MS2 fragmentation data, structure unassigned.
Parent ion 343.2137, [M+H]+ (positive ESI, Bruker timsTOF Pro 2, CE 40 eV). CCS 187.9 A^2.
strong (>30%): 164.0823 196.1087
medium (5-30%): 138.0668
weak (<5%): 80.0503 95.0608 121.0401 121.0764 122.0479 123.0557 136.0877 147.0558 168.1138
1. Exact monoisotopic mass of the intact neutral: 342.2056
2. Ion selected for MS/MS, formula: C19H27N4O2+
3. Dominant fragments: 196.1087 C9H14N3O2+, 164.0823 C8H10N3O+, 138.0668 C6H8N3O+
4. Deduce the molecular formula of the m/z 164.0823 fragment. C8H10N3O+
5. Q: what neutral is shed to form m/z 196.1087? C10H13N
6. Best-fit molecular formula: C19H26N4O2
7. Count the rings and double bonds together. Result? 9
8. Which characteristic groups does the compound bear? methoxy, urea, benzene ring, pyrazole
9. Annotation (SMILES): COCCn1nc(C)c(NC(=O)N2CC(C)C2c2ccccc2)c1C
